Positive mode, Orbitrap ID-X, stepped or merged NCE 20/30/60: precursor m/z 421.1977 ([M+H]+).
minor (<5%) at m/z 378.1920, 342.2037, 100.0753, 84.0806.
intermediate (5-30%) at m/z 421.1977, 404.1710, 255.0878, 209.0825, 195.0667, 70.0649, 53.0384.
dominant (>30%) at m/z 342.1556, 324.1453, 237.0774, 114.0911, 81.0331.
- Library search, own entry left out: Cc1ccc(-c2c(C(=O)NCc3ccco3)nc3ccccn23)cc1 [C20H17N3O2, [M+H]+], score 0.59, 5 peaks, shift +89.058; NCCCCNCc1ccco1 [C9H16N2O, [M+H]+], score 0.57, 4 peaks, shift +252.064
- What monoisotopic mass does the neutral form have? 420.1910
- Elemental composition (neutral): C22H24N6O3
- Formula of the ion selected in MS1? C22H25N6O3+
- Top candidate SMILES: c1coc(CNC(=O)c2c(N)n(CCN3CCOCC3)c3nc4ccccc4nc23)c1
